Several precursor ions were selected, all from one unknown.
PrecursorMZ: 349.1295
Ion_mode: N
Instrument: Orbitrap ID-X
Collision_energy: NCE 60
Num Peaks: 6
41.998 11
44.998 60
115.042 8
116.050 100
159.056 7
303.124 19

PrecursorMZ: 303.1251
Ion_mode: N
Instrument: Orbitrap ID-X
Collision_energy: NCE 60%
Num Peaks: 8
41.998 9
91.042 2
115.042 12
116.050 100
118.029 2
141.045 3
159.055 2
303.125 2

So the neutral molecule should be 304.1313 from 349.1295 as [M+HCOO]-; 304.1324 from 303.1251 as [M-H]-.
Formula	C18H16N4O
Fragments	from the [M-H]- precursor, 141.045 C9H5N2-, 116.050 C8H6N-, 115.042 C8H5N-, 41.998 CNO-
Name	N-[(1-METHYL-1H-1,3-BENZODIAZOL-5-YL)METHYL]-1H-INDOLE-6-CARBOXAMIDE
Smiles	c12ccc(CNC(=O)c3ccc4cc[nH]c4c3)cc1ncn2C
